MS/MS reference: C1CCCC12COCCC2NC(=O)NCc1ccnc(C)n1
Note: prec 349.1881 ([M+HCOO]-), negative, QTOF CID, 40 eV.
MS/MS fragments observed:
122.0722 / 999 = C6H8N3-
93.0453 / 260 = C5H5N2-
95.0608 / 122 = C5H7N2-
148.0500 / 88 = C7H6N3O-
303.1869 / 63
146.0614 / 58
